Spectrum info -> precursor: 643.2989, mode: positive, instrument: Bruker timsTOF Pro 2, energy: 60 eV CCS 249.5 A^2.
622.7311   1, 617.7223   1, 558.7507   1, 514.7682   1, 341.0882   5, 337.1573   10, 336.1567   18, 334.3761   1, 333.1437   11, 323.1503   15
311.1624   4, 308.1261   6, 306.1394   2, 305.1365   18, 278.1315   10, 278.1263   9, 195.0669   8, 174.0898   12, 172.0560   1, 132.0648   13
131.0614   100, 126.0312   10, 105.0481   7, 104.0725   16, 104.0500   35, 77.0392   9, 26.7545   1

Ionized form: [2M+Na]+
Q: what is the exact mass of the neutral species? 310.1542
Formula: C16H18N6O
Substructures: benzene ring
SMILES: C1CCCC(c2nc(Cn3nnc(-c4ccccc4)n3)no2)C1
Assigned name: 2-[(5-cyclohexyl-1,2,4-oxadiazol-3-yl)methyl]-5-phenyl-2H-1,2,3,4-tetrazole
